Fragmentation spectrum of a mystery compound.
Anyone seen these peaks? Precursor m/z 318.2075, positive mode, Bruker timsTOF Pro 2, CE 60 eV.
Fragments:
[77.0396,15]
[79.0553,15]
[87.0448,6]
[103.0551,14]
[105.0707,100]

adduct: [M+H]+
formula: C19H27NO3
smiles: Cc1cccc(C2(CNC(=O)C3COCCO3)CCCCC2)c1
